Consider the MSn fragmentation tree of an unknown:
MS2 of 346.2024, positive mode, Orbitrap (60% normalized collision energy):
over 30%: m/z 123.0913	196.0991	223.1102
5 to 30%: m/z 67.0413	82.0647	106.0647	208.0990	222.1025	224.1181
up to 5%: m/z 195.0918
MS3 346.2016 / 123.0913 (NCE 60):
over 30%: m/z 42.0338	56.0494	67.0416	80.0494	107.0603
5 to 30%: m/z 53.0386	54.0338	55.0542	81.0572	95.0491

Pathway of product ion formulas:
C21H24N5+, minus C14H13N3 gives C7H11N2+
{"adduct": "[M+H]+", "formula": "C21H23N5", "smiles": "c1(C)cccn2cc(-c3ccc(NC(C)c4cc(C)n(C)n4)cc3)nc12"}
